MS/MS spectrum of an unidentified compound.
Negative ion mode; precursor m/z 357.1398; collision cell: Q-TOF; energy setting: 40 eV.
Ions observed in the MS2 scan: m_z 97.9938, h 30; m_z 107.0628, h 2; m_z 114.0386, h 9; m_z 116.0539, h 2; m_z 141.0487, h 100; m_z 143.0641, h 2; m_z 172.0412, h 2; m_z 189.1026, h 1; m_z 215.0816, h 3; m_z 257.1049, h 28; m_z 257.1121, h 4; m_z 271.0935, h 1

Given [M-H]-, one obtains M = 357.1398 + 1.0073 = 358.1471 Da.
77 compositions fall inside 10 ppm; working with C18H22N4O2S (+2.0 ppm; RDBE 10).
Product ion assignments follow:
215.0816 C12H11N2O2-, loss of C6H10N2S
141.0487 C6H9N2S-, loss of C12H12N2O2
114.0386 C5H8NS-, loss of C13H13N3O2
97.9938 C3H2N2S-, loss of C15H19N2O2
Fragment-to-structure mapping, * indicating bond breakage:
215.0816 *C(=O)N1CCNC(=O)CC1c1ccccc1
141.0487 *Nc1ncc(CCC)s1
114.0386 *CCc1cnc(*)s1
97.9938 *Nc1ncc(*)s1
Output: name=5-oxo-7-phenyl-N-(5-propyl-1,3-thiazol-2-yl)-1,4-diazepane-1-carboxamide; formula=C18H22N4O2S; smiles=CCCc1cnc(NC(=O)N2CCNC(=O)CC2c2ccccc2)s1
